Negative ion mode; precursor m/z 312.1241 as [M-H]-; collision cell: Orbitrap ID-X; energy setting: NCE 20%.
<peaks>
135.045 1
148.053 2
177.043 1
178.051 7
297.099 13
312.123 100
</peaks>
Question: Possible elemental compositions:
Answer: C18H19NO4 (-0.1 ppm), C16H21F2NOS (+0.6 ppm), C11H25ClN3O3P (-2.6 ppm), C12H25Cl2N3O2 (-3.2 ppm), C12H28NO2PS2 (+4.7 ppm); 20 CHNOPSFCl formulas within 5 ppm
Question: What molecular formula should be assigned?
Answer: C18H19NO4
Question: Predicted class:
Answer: Benzenoids > Phenols > Methoxyphenols
Question: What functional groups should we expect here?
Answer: amide; phenol; methoxy; benzene ring
Question: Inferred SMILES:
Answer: COc1cc(C=CC(=O)NCCc2ccc(O)cc2)ccc1O
Question: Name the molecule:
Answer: N-trans-Feruloyltyramine
Question: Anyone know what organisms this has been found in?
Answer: Piper nigrum, Tinospora crispa, Capsicum annuum, Tribulus terrestris and 67 more
